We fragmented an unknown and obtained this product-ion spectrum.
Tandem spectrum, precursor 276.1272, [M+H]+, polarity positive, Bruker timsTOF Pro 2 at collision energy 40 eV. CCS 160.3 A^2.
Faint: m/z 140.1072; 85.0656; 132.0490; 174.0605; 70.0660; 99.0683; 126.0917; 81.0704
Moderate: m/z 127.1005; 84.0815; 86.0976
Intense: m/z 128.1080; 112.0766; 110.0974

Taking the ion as [M+H]+, the neutral mass is 276.1272 - 1.0073 = 275.1199 Da.
formula_candidates=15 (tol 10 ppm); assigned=C12H21NO4S; error=+2.9 ppm; rdbe=3
Interpreting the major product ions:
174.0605 C7H12NO2S+, loss of C5H10O2
132.0490 C5H10NOS+, loss of C7H12O3
128.1080 C7H14NO+, loss of C5H8O3S
127.1005 C7H13NO+, loss of C5H9O3S
112.0766 C6H10NO+, loss of C6H12O3S
110.0974 C7H12N+, loss of C5H10O4S
86.0976 C5H12N+, loss of C7H10O4S
85.0656 C5H9O+, loss of C7H13NO3S
84.0815 C5H10N+, loss of C7H12O4S; tetrahydropyridinium (piperidine type)
Record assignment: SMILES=O=C(CS(=O)(=O)C1CCOCC1)N1CCCCC1; formula=C12H21NO4S
